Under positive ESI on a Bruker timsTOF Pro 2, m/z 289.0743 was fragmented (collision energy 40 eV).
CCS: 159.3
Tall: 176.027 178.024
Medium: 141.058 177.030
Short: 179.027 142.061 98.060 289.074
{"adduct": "[M+H]+", "precursor_ion": "C15H14ClN2O2+", "formula": "C15H13ClN2O2", "rdbe": "10", "groups": "imide, benzene ring, pyridine, aryl chloride", "smiles": "CC1CC(=O)N(Cc2ccc(Cl)c3cccnc23)C1=O"}
